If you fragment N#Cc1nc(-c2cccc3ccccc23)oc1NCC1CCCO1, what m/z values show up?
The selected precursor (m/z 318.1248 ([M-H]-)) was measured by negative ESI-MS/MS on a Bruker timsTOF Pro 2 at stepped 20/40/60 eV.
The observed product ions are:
Big peaks (over 30%) | 233.0600 318.1252
Mid-size peaks (5 to 30%) | 106.0048 206.0487
CCS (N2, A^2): 183.9
